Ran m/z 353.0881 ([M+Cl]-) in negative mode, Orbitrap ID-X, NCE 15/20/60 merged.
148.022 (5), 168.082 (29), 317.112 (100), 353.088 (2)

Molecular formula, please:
C20H18N2S
Functional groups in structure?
aniline nitrogen; benzene ring
Top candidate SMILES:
c1ccccc1CNC(=S)Nc1ccc(-c2ccccc2)cc1
